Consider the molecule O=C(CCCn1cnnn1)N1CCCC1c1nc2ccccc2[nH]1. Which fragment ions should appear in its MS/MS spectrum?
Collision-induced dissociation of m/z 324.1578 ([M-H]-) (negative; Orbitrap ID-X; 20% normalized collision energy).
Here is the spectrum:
strong (>30%): 186.103 324.157
medium (5-30%): 109.040 296.151
weak (<5%): 69.020
